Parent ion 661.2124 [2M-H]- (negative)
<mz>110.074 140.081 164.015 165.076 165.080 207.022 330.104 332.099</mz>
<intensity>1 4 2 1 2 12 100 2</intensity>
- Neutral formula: C15H17N5O2S
- Structure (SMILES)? Cc1nc(-c2cc(C(=O)NCc3nnc(C(C)C)[nH]3)co2)cs1
- Which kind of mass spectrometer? Bruker timsTOF Pro 2
- Which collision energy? stepped 20/40/60 eV
- Collision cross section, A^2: 259.7
